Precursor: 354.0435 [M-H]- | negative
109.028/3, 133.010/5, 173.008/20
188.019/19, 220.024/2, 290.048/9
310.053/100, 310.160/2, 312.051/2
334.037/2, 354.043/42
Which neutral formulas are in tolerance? C13H13F4NO4S (+1.8 ppm), C9H13ClF2N7O2P (-4.8 ppm), C10H18ClN5O3S2 (-9.0 ppm); 123 CHNOPSFCl formulas within 10 ppm
Proposed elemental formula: C13H13F4NO4S
Losses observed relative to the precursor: CO2 (carbon dioxide) to 310.053
Assigned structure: Cc1cc(F)cc(S(=O)(=O)N2CC(C(=O)O)C(C(F)(F)F)C2)c1
Name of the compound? (3S,4S)-1-(3-fluoro-5-methylbenzenesulfonyl)-4-(trifluoromethyl)pyrrolidine-3-carboxylic acid
Which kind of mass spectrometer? Bruker timsTOF Pro 2
CE: 20 eV
CCS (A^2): 163.6
